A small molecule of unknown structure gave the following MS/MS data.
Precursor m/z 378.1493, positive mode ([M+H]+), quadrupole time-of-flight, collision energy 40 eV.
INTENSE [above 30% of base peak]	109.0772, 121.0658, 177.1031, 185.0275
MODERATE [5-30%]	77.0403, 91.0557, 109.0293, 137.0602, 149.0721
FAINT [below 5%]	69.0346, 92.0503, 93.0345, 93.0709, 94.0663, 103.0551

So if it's [M+H]+, the molecule itself is 378.1493 - 1.0073 = 377.1420 Da.
formula_candidates=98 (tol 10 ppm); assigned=C18H23N3O4S; error=+2.9 ppm; rdbe=9
Explained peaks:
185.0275 C8H9O3S+, loss of C10H15N3O
177.1031 C10H13N2O+, loss of C8H11NO3S
149.0721 C8H9N2O+, loss of C10H15NO3S
121.0658 C8H9O+, loss of C10H15N3O3S
109.0772 C6H9N2+, loss of C12H15NO4S
Which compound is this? N-[1-(5-cyclopropyl-1,2,4-oxadiazol-3-yl)cyclopentyl]-4-ethoxybenzene-1-sulfonamide, C18H23N3O4S, SMILES CCOc1ccc(S(=O)(=O)NC2(c3noc(C4CC4)n3)CCCC2)cc1.
